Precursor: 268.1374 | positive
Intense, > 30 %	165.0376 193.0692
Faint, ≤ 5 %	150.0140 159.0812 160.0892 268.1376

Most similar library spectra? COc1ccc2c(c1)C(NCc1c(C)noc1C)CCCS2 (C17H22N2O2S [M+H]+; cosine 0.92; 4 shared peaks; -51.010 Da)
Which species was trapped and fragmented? [M+H]+
Composition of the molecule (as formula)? C14H21NO2S
Propose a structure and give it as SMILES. COc1ccc2c(c1)C(NCC(C)O)CCCS2
Which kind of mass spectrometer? Bruker timsTOF Pro 2
CE: 20 eV
CCS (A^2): 162.6
